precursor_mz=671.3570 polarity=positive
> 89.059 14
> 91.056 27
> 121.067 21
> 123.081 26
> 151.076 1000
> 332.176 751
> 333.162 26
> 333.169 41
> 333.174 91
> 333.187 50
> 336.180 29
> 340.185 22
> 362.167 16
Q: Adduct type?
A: [2M+H]+
Q: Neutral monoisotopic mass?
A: 335.1764
Q: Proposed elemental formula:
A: C18H26ClN3O
Q: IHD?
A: 7
Q: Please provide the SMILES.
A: O=C(NCCc1cccc(Cl)c1)N1CCC(CN2CCCC2)C1
Q: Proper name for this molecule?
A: N-[2-(3-chlorophenyl)ethyl]-3-[(pyrrolidin-1-yl)methyl]pyrrolidine-1-carboxamide
Q: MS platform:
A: Bruker timsTOF Pro 2
Q: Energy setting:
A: stepped 20/40/60 eV
Q: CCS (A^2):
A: 249.3
